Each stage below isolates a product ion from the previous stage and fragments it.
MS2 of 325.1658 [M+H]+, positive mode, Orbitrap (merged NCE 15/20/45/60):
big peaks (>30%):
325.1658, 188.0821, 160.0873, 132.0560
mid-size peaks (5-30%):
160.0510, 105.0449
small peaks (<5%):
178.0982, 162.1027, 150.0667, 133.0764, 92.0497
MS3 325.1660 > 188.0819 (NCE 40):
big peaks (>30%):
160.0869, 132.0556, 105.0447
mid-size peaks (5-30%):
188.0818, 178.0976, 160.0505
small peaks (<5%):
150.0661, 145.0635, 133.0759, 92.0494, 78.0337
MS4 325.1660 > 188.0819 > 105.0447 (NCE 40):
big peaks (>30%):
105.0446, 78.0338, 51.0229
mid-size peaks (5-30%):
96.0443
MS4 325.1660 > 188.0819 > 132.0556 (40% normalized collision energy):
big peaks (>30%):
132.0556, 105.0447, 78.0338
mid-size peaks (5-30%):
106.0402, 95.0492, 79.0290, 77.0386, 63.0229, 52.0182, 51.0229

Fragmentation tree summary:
C18H21N4O2+ -(C8H11NO)-> C10H10N3O+ -(C3H4O)-> C7H6N3+
Molecular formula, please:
C18H20N4O2
Structure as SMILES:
n1cc2cc(C(=O)Nc3cccc(OCC)c3)c(C)nc2n1CC
